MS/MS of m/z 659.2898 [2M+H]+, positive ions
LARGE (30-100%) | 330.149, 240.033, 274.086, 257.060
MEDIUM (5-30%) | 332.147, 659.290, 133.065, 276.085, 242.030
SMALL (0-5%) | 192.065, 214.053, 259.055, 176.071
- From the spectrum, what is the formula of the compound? C14H23N3O4S
- Deduce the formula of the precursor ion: C28H47N6O8S2+
- Label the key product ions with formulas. 240.033 C10H10NO4S+; 214.053 C9H12NO3S+; 133.065 C9H9O+
- Unsaturation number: 5
- Structure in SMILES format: COc1ccc(CCNC(=O)NC(C)(C)C)cc1S(N)(=O)=O
- Instrument: Bruker timsTOF Pro 2
- CE: 20/40/60 eV combined
- CCS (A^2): 241.3
